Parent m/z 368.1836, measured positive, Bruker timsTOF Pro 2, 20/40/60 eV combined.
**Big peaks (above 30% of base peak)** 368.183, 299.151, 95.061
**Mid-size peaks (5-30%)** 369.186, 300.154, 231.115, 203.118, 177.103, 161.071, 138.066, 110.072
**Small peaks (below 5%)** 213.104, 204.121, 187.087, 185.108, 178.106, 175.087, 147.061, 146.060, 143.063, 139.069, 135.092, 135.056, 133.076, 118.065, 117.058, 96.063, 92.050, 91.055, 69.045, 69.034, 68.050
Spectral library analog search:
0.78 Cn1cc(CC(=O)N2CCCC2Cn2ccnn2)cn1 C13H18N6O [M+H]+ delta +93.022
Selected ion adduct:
[M+H]+
Possible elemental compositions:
C18H21N7O2 (+1.8 ppm), C16H26N5O3P (-2.7 ppm), C17H26ClN5O2 (-3.2 ppm), C19H26FNO5 (-8.7 ppm), C15H22F5N5 (-8.8 ppm); 55 CHNOPSFCl formulas within 10 ppm
Predicted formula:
C18H21N7O2
Give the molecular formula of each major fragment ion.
299.151 C16H19N4O2+; 203.118 C12H15N2O+; 177.103 C10H13N2O+; 138.066 C6H8N3O+; 95.061 C5H7N2+
What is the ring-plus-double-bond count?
12
Structure, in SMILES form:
n1(C(C)C(=O)Nc2cccc(NC(=O)CCCn3cncn3)c2)cccn1
